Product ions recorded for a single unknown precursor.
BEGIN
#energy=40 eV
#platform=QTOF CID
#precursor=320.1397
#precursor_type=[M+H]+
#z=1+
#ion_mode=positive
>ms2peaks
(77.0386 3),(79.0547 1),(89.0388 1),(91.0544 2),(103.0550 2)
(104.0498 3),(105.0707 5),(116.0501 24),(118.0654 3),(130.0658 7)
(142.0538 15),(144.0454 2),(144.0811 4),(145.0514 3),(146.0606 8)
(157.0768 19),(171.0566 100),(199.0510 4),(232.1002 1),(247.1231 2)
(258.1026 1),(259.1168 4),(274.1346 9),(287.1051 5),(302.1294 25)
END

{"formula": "C19H17N3O2", "smiles": "Cc1ccc(C)c(NC(=O)c2nn(-c3ccccc3)ccc2=O)c1"}
